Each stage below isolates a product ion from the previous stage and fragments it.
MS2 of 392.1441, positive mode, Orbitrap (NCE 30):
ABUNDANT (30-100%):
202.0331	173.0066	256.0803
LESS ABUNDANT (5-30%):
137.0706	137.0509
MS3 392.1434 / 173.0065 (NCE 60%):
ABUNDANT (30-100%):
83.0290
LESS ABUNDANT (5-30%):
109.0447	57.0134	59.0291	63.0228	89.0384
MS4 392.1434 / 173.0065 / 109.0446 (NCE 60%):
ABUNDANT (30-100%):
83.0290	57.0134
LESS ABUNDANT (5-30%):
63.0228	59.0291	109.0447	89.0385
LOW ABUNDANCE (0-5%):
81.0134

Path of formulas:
C19H23FN3O3S+, minus C12H17N3O gives C7H6FO2S+, minus O2S gives C7H6F+
Q: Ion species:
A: [M+H]+
Q: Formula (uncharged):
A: C19H22FN3O3S
Q: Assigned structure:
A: c1cc(C2CC2)nnc1OCC1CCN(S(=O)(=O)c2ccc(F)cc2C)C1
